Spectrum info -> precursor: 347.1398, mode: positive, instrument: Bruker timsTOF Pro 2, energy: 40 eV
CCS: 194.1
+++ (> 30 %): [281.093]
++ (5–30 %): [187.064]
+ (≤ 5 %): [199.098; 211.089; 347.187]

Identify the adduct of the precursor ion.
[M+H-H2O]+
Which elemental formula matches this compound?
C21H20N2O4
What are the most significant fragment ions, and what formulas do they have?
281.093 C16H13N2O3+; 187.064 C11H9NO2+
Report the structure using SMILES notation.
Cc1cc(NC(=O)C2C3C=CC(C3)C2C(=O)O)ccc1Oc1cccnc1
